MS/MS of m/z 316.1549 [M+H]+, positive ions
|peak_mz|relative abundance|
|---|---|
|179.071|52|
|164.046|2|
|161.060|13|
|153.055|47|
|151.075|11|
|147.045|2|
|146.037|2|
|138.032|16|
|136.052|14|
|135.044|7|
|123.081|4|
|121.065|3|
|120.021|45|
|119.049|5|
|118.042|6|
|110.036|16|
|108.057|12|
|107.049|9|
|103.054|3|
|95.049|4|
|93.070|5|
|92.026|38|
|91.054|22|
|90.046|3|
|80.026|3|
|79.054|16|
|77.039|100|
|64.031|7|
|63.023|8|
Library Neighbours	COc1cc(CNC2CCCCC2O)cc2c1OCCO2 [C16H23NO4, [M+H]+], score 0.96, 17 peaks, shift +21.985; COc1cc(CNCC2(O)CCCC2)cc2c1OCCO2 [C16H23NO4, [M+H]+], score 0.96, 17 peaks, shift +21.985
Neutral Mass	315.1471
Formula	C18H21NO4
Fragments	179.071 C10H11O3+, 153.055 C8H9O3+, 77.039 C6H5+
Smiles	COc1cc(CNCc2ccccc2CO)cc2c1OCCO2
Instrument	Bruker timsTOF Pro 2
Collision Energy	60 eV
Ccs	178.6
